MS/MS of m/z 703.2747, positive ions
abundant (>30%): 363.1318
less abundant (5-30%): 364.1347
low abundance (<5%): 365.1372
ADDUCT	[2M+Na]+
FORMULA	C19H20N2O4
PRECURSOR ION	C38H40N4NaO8+
INSTRUMENT	Bruker timsTOF Pro 2
COLLISION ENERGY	40 eV
CCS	248.7
